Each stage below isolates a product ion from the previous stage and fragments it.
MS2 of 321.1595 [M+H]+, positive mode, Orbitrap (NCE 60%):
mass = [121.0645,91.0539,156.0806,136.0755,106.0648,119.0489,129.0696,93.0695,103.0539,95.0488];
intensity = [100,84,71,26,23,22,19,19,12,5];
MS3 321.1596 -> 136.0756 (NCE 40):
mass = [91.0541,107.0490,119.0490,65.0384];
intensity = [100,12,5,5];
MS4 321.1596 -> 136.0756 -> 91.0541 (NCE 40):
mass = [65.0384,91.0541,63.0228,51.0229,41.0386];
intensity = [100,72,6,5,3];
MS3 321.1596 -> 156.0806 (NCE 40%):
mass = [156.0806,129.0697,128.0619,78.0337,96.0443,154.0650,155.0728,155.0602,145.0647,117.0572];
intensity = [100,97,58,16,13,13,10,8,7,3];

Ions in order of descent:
C20H21N2O2+ -(C12H11NO)-> C8H10NO+ -(CH3NO)-> C7H7+
C20H21N2O2+ -(C9H11NO2)-> C11H10N+
Formula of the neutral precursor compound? C20H20N2O2. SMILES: O=C(NCCc1ccc(O)cc1)C(c1ccccc1)n1cccc1.
